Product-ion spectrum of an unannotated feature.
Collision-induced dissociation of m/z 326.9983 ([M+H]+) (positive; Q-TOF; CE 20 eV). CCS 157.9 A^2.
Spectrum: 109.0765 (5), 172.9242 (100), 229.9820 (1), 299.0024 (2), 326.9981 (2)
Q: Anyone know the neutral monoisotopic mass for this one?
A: 325.9902
Q: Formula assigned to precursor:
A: C12H12BrN2O4+
Q: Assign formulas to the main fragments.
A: 172.9242 C5H2BrO2+; 109.0765 C6H9N2+
Q: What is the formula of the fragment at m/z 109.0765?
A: C6H9N2+
Q: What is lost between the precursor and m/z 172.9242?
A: C7H10N2O2
Q: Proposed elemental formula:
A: C12H11BrN2O4
Q: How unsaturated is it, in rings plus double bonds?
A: 8
Q: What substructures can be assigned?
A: amide; imide; furan; aryl bromide
Q: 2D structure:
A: O=C1CC(N(C(=O)c2occc2Br)C2CC2)C(=O)N1
